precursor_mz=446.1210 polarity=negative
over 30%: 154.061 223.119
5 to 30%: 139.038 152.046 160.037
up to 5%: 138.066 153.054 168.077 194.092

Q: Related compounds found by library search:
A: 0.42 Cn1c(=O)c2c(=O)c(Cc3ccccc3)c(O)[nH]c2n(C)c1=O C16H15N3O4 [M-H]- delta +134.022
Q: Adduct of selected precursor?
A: [M+Cl]-
Q: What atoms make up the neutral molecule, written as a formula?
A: C18H20F3N5O3
Q: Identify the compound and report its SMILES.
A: COc1cc(N2CCN(C(=O)Nc3cccc(C(F)(F)F)c3)CC2)nc(OC)n1
Q: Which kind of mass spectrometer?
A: Orbitrap ID-X
Q: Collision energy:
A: NCE 60
